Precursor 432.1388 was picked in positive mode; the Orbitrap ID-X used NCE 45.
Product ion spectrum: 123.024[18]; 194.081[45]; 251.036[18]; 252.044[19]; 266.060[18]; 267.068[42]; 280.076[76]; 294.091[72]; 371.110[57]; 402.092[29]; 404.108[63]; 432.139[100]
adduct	[M+H]+
candidate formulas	C21H22FN3O4S (0.0 ppm), C16H29Cl2FN3O3P (+1.8 ppm), C17H26F4NO3PS (+1.9 ppm), C12H21F4N9S2 (+4.1 ppm), C25H14FN7 (+4.8 ppm); 107 CHNOPSFCl formulas within 5 ppm
formula	C21H22FN3O4S
precursor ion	C21H23FN3O4S+
fragments	404.108 C19H19FN3O4S+; 402.092 C19H17FN3O4S+; 123.024 C7H4FO+
rdbe	12
smiles	CCn1c(SCC(=O)c2ccc(F)cc2)nnc1-c1cc(OC)c(OC)c(OC)c1
